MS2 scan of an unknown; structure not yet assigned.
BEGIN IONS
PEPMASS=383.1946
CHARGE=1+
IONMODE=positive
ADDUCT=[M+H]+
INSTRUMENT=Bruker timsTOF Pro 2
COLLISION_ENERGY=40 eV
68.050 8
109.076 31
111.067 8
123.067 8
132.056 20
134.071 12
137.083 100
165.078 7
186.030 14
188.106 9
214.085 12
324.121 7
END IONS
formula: C18H22N8O2
smiles: CC(C)NC(=O)Nc1ccc(-c2noc(C3Cn4cnnc4CN3C)n2)cc1
